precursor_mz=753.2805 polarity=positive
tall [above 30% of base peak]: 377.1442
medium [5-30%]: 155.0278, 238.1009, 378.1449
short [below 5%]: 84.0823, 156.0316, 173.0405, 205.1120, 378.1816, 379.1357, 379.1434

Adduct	[2M+H]+
Formula	C18H21FN4O2S
Fragments	377.1442 C18H22FN4O2S+; 238.1009 C11H16N3OS+; 155.0278 C6H7N2OS+
Smiles	CCNc1nc(C(=O)N2CCC(NC(=O)c3ccccc3F)CC2)cs1
Instrument	Bruker timsTOF Pro 2
Collision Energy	stepped 20/40/60 eV
Ccs	269.0
